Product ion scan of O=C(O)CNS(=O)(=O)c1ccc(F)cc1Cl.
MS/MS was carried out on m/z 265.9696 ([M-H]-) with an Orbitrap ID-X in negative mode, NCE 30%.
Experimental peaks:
M/Z & I(rel) & Ion \\
64.9698 & 3 & HO2S- \\
72.0087 & 8 & C2H2NO2- \\
111.0249 & 3 &  \\
128.9909 & 94 & C6H3ClF- \\
157.9839 & 3 & C6H5ClNS- \\
158.9917 & 8 & C6H4FO2S- \\
172.9805 & 3 &  \\
174.9866 & 39 &  \\
192.9527 & 100 & C6H3ClFO2S- \\
201.9975 & 48 & C7H5FNO3S- \\
207.9635 & 35 & C6H4ClFNO2S- \\
